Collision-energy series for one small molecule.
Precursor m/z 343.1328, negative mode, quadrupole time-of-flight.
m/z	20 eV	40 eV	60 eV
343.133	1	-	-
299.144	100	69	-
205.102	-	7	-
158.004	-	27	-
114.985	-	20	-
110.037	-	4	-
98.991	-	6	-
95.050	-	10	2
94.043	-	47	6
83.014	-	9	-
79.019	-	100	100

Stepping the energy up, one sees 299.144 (C14H23N2O3S-) lose its lead to 79.019 (C5H3O-).
Question: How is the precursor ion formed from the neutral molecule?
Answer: [M-H]-
Question: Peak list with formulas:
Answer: 299.144 C14H23N2O3S-; 158.004 C6H6O3S-; 114.985 C4H3O2S-; 95.050 C6H7O-; 94.043 C6H6O-; 79.019 C5H3O-
Question: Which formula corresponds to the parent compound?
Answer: C15H24N2O5S
Question: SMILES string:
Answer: Cc1oc(C)c(S(=O)(=O)N(C)CC2CCN(C)CC2)c1C(=O)O
